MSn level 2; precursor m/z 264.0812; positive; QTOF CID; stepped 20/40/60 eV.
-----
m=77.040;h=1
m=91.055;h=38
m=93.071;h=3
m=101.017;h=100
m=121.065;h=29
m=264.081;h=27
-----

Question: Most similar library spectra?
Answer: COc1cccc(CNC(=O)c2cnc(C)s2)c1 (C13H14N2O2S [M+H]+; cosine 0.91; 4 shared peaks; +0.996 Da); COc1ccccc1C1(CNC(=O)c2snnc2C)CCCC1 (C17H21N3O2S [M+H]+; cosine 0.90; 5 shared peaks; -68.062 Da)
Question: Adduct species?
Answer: [M+H]+
Question: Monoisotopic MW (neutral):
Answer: 263.0728
Question: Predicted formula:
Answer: C12H13N3O2S
Question: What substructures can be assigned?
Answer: amide, methoxy, benzene ring
Question: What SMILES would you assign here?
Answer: COc1ccccc1CNC(=O)c1snnc1C
